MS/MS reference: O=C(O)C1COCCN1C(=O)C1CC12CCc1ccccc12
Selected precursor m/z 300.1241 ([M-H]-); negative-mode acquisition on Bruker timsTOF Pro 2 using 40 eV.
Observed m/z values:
data = [(115.0548, 37.7, "C9H7-"), (141.0706, 20.2, "C11H9-"), (143.0864, 28.6, "C11H11-"), (161.0706, 2.0), (187.0763, 100.0, "C12H11O2-")]
Collision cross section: 175.5
